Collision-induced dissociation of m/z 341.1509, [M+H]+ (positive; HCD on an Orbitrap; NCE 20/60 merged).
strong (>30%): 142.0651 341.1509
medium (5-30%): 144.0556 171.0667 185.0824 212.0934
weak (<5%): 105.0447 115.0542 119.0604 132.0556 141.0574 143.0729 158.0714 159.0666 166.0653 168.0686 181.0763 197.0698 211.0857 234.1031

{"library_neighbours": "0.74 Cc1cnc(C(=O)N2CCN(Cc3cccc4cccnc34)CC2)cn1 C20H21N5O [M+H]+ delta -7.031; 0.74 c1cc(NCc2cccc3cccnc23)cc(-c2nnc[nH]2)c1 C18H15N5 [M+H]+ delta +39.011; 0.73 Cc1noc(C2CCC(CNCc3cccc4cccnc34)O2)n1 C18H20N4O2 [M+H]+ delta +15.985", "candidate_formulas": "C20H16N6 (-0.1 ppm), C15H27F2O2PS (-0.4 ppm), C18H25ClO4 (-1.5 ppm), C11H25ClN6O2S (-3.5 ppm), C11H21F5N2O4 (+4.3 ppm); 30 CHNOPSFCl formulas within 5 ppm", "formula": "C20H16N6", "smiles": "Cn1cc(-c2ccc3ncc(Cc4ccc5ncccc5c4)n3n2)cn1", "name": "NVP-BVU972"}
